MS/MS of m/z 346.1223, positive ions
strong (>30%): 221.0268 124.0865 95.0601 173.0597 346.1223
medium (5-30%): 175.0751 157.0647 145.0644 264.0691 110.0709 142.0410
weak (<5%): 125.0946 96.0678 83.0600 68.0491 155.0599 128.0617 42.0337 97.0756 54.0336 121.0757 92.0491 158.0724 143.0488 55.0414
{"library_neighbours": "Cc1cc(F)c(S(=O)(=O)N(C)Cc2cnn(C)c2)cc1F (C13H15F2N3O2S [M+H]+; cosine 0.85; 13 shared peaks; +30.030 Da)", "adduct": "[M+H]+", "formula": "C17H19N3O3S", "fragments": "221.0268 C11H9O3S+; 157.0647 C11H9O+; 145.0644 C10H9O+; 124.0865 C6H10N3+; 95.0601 C5H7N2+", "name": "4-methoxy-N-methyl-N-[(1-methyl-1H-pyrazol-4-yl)methyl]-1-naphthalenesulfonamide", "smiles": "COc1ccc(S(=O)(=O)N(C)Cc2cnn(C)c2)c2ccccc12", "instrument": "Orbitrap ID-X", "collision_energy": "merged NCE 20/30/60"}
